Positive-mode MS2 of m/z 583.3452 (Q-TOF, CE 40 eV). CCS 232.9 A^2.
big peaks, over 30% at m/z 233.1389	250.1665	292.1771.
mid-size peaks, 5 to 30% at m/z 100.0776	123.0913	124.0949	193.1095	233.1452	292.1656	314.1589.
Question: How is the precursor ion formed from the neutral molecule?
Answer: [2M+H]+
Question: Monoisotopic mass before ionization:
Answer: 291.1695
Question: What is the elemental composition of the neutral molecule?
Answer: C14H21N5O2
Question: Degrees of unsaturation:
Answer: 7
Question: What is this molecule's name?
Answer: N-(2-{5-[1-(3,5-dimethyl-1H-pyrazol-4-yl)ethyl]-1,2,4-oxadiazol-3-yl}propan-2-yl)acetamide
Question: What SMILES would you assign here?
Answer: CC(=O)NC(C)(C)c1noc(C(C)c2c(C)n[nH]c2C)n1
